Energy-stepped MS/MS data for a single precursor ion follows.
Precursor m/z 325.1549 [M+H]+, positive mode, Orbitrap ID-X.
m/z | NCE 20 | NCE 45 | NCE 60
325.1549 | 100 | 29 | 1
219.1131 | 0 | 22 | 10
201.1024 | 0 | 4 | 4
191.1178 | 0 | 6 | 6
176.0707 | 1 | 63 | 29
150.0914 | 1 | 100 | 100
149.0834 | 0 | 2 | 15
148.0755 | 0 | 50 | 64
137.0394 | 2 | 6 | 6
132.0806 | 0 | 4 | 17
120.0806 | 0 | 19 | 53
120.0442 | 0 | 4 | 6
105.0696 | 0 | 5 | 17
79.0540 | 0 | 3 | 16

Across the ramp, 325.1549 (C19H21N2O3+) is the base peak at the low end and 150.0914 (C9H12NO+) at the high end.
FORMULA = C19H20N2O3
SMILES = O=C(c1cc(=O)[nH]c2c1CCCC2)N1CCOc2ccccc2C1
